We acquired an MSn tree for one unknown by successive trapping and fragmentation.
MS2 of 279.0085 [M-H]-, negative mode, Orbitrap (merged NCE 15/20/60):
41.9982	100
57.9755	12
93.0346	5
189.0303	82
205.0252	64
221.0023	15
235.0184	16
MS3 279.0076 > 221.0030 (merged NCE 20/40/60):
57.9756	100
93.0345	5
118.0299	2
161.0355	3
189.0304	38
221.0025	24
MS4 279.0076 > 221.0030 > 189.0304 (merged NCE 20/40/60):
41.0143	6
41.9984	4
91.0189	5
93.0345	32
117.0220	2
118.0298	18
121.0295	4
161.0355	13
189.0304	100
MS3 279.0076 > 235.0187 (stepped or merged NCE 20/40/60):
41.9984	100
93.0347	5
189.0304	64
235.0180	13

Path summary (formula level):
C11H7N2O5S- -(C2H2O2)-> C9H5N2O3S- -(S)-> C9H5N2O3-
C11H7N2O5S- -(CO2)-> C10H7N2O3S-
{"formula": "C11H8N2O5S", "smiles": "O=C(O)CSc1nnc(-c2ccc3c(c2)OCO3)o1"}
